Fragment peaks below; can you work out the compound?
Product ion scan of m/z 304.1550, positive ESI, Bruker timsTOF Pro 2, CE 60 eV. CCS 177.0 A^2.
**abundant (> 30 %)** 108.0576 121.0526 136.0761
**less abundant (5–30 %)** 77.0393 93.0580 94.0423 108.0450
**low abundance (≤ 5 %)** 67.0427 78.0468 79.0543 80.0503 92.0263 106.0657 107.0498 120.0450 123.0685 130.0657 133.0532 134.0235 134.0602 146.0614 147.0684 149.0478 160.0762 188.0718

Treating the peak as [M+H]+ leaves a neutral of 304.1550 - 1.0073 = 303.1477 Da.
There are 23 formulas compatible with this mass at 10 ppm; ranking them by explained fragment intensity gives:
C17H21NO4 +2.2 ppm, 98%
C15H18FN5O -6.0 ppm, 97%
C11H22N5O3P +5.6 ppm, 96%
C10H18FN7O3 +7.3 ppm, 96%
The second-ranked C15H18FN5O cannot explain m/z 188.0718, whereas C17H21NO4 assigns it as C11H10NO2+.
The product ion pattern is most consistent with C17H21NO4 (mass error +2.2 ppm, RDBE 8).
Candidate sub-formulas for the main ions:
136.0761 C8H10NO+, loss of C9H12O3
121.0526 C7H7NO+, loss of C10H15O3
108.0576 C7H8O+, loss of C10H14NO3
108.0450 C6H6NO+, loss of C11H16O3
94.0423 C6H6O+, loss of C11H16NO3
93.0580 C6H7N+, loss of C11H15O4
77.0393 C6H5+, loss of C11H17NO4; phenyl
Fragment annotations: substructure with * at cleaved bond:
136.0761 *CN(*)c1ccc(OC)cc1
121.0526 *N(*)c1ccc(OC)cc1
108.0576 *c1ccc(OC)cc1
94.0423 *Oc1ccc(*)cc1
Taken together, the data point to 1-cyclopropylethyl 1-(4-methoxyphenyl)-5-oxopyrrolidine-3-carboxylate (C17H21NO4; COc1ccc(N2CC(C(=O)OC(C)C3CC3)CC2=O)cc1).
